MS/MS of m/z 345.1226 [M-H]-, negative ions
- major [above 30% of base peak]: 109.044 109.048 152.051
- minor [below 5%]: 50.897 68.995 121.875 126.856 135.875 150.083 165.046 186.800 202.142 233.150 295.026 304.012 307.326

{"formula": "C16H18F4N2O2", "precursor_ion": "C16H17F4N2O2-", "fragments": "152.051 C8H7FNO-, 109.044 C7H6F-, 68.995 CF3-", "rdbe": "7", "smiles": "CC(=O)N1CC(NC(=O)c2ccc(C)c(F)c2)CCC1C(F)(F)F", "instrument": "Bruker timsTOF Pro 2", "collision_energy": "60 eV", "ccs": "188.1"}
